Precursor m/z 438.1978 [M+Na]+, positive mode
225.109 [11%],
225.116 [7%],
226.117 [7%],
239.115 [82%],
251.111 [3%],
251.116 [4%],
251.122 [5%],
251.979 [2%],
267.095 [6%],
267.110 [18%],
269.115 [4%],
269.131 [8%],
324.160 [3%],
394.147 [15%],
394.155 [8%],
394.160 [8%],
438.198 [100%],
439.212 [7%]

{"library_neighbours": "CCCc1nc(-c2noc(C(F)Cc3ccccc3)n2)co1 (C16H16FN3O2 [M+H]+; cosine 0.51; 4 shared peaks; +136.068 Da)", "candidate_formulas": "C20H28F3N3O3 (+0.7 ppm), C23H27F2N3O2 (+3.5 ppm), C22H29N3O5 (-5.2 ppm), C19H30FN3O6 (-7.9 ppm), C16H32F3N5S2 (+8.3 ppm); 88 CHNOPSFCl formulas within 10 ppm", "formula": "C23H27F2N3O2", "smiles": "CN(C)C(C(=O)NCc1cccc(C(=O)N2CCCCC2)c1)c1c(F)cccc1F", "instrument": "Bruker timsTOF Pro 2", "collision_energy": "40 eV", "ccs": "202.9"}
